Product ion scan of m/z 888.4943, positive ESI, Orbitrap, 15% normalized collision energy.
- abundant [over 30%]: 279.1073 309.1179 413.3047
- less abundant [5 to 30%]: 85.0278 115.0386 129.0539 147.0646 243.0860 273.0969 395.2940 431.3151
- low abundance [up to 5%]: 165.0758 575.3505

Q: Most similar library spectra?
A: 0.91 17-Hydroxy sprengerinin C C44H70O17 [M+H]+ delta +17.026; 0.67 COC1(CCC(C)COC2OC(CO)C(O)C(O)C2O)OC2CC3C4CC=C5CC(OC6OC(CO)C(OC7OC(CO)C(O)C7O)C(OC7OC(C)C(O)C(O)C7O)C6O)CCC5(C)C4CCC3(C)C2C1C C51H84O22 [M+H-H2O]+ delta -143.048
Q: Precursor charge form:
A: [M+NH4]+
Q: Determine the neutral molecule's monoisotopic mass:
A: 870.4613
Q: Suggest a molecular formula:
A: C44H70O17
Q: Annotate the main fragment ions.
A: 413.3047 C27H41O3+; 395.2940 C27H39O2+; 129.0539 C6H9O3+
Q: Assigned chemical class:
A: Steroids and steroid derivatives
Q: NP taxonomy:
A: Terpenoids > Steroids
Q: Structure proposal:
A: C1C2=CCC3C(CCC4(C)C3CC3OC5(CCC(C)CO5)C(C)C34O)C2(C)CCC1OC1OC(CO)C(OC2OC(CO)C(O)C2O)C(O)C1OC1OC(C)C(O)C(O)C1O
Q: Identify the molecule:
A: PolyphyllinH
Q: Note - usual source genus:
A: Paris
